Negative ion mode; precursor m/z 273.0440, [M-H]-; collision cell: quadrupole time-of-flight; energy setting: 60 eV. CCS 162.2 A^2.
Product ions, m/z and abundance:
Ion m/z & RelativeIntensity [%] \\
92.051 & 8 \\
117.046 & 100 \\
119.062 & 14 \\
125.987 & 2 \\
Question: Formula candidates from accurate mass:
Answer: C14H11ClN2O2 (+1.4 ppm), C9H11ClF4N2O (+6.1 ppm), C20H6N2 (-6.6 ppm); 45 CHNOPSFCl formulas within 10 ppm
Question: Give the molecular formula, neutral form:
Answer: C14H11ClN2O2
Question: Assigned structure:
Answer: O=C(c1ccc(O)c(Cl)c1)N1CCc2cnccc21
